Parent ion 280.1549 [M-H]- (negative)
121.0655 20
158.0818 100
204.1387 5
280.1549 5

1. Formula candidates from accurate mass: C13H25F2NOS (-1.1 ppm), C9H24N5O3P (+1.8 ppm), C15H23NO4 (-1.9 ppm), C8H23N7O2S (-4.3 ppm), C12H24FNO5 (-6.0 ppm); 13 CHNOPSFCl formulas within 10 ppm
2. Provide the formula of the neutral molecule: C15H23NO4
3. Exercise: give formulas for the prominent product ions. 204.1387 C13H18NO-, 158.0818 C7H12NO3-, 121.0655 C8H9O-
4. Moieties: carboxylic acid; amide; methoxy; pyrrolidine
5. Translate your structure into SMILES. COCC1(C(=O)O)CCCN1C(=O)CC1=CCCCC1
6. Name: 1-[2-(cyclohex-1-en-1-yl)acetyl]-2-(methoxymethyl)pyrrolidine-2-carboxylic acid
7. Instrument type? Bruker timsTOF Pro 2
8. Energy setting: 20 eV
9. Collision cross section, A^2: 171.2
